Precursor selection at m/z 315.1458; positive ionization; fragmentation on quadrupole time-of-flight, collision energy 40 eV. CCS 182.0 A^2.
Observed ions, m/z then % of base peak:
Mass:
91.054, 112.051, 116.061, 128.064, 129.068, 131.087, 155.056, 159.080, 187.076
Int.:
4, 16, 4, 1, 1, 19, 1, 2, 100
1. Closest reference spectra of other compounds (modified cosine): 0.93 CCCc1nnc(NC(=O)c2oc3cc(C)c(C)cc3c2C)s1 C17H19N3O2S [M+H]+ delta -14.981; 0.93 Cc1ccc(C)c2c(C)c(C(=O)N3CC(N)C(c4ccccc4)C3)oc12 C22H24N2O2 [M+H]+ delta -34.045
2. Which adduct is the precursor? [M+H]+
3. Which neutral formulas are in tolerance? C9H18N10OS (-0.2 ppm), C16H18N4O3 (+2.0 ppm), C12H22F3N2O2P (+4.5 ppm); 41 CHNOPSFCl formulas within 10 ppm
4. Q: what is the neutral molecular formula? C16H18N4O3
5. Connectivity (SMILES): Cc1ccc(C)c2c(C)c(C(=O)NCCc3n[nH]c(=O)[nH]3)oc12
